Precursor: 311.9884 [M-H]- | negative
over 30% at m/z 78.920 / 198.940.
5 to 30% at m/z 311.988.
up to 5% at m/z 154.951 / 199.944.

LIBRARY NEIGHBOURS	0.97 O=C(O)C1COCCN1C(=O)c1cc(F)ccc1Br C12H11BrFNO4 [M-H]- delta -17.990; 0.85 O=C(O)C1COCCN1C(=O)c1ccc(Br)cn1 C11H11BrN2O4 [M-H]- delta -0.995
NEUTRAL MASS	312.9950
FORMULA	C12H12BrNO4
DIAGNOSTIC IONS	78.920 = bromide
GROUPS	carboxylic acid, amide, benzene ring, morpholine, aryl bromide
SMILES	O=C(O)C1COCCN1C(=O)c1ccccc1Br
INSTRUMENT	Bruker timsTOF Pro 2
COLLISION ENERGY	20/40/60 eV combined
CCS	159.6
